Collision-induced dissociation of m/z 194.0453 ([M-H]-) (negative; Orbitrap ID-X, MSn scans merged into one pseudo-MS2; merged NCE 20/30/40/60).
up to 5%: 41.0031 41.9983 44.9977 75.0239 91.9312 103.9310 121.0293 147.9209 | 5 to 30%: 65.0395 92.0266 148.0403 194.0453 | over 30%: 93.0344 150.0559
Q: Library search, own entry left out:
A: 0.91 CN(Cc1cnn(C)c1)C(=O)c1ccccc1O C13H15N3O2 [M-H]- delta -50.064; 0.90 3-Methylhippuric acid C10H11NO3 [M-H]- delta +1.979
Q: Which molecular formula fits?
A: C9H9NO4
Q: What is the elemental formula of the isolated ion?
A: C9H8NO4-
Q: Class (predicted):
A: Benzoic acids and derivatives
Q: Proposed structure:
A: O=C(O)CNC(=O)c1cccc(O)c1
Q: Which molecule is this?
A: 3-hydroxyhippuric acid
